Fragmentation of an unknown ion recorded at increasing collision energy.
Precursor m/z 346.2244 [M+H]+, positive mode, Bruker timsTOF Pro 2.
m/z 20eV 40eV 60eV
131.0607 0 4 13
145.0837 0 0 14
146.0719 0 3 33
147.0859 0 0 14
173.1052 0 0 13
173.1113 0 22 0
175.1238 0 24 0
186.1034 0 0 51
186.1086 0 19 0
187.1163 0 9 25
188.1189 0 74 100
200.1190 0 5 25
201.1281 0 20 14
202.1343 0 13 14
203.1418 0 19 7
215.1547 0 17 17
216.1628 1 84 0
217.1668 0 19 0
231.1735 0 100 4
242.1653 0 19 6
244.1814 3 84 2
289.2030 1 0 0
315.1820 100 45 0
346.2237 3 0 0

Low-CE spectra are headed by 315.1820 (C17H23N4O2+); high-CE spectra are headed by 188.1189 (C11H14N3+).
- Can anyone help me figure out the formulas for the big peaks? 315.1820 C17H23N4O2+, 244.1814 C15H22N3+, 242.1653 C15H20N3+, 216.1628 C14H20N2+, 215.1547 C14H19N2+, 202.1343 C12H16N3+, 200.1190 C12H14N3+, 188.1189 C11H14N3+
- Which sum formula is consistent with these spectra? C18H27N5O2
- Suggested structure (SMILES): CNC(=O)NC(=O)CNc1c(N2CCCC2)cccc1N1CCCC1
